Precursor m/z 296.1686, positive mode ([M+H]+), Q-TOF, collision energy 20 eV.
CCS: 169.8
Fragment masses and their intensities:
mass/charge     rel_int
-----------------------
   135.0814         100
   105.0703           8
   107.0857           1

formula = C16H25NO2S
rdbe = 5
smiles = COc1ccc(C)cc1CSC(C)C(=O)NC(C)(C)C
